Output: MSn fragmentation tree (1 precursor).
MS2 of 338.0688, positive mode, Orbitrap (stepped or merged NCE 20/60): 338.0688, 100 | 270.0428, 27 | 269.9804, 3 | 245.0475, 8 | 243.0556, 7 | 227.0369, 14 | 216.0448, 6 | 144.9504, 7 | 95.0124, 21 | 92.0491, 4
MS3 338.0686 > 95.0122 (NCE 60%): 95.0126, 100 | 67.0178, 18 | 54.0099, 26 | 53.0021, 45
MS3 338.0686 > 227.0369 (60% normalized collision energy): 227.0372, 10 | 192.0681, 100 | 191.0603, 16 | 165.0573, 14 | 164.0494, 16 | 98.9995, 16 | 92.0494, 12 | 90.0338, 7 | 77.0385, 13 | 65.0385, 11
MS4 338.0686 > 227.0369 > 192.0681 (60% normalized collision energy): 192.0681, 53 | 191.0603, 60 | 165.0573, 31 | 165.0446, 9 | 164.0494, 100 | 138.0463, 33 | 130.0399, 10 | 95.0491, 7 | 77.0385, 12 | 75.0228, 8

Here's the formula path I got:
C18H13ClN3O2+ -(C13H10ClN3)-> C5H3O2+
C18H13ClN3O2+ -(C5H5NO2)-> C13H8ClN2+ -(Cl)-> C13H8N2+
{"adduct": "[M+H]+", "formula": "C18H12ClN3O2", "smiles": "O=C(Nc1ccc(Cl)c(-c2nc3ccccc3[nH]2)c1)c1ccco1"}
